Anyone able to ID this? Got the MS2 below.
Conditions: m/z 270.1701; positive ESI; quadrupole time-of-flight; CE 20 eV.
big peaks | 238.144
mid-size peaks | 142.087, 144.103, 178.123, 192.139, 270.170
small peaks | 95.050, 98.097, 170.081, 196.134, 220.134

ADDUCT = [M+H]+
FORMULA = C14H23NO4
SMILES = O=C(O)C1(C)CCCN(C(=O)CC2(OC)CCC2)C1
NAME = 1-[2-(1-methoxycyclobutyl)acetyl]-3-methylpiperidine-3-carboxylic acid
